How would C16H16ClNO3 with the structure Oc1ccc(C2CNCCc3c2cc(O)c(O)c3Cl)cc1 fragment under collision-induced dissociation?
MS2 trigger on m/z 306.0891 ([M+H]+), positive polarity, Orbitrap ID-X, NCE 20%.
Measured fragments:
Peak	m/e	I(rel)	assignment
1	107.0488	66.9	C7H7O+
2	136.0754	15.2	C8H10NO+
3	141.0215	11.1
4	171.0206	15.3	C8H8ClO2+
5	195.0206	22.8	C10H8ClO2+
6	212.0473	33.7	C10H11ClNO2+
7	289.0631	25.6	C16H14ClO3+
8	306.0896	100.0	C16H17ClNO3+
